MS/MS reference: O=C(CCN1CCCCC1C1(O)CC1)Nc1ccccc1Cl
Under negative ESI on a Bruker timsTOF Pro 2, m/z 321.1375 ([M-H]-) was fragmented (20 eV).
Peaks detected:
126.0116:100 138.0934:10 140.1081:21 180.0215:99 321.1387:71
CCS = 178.5
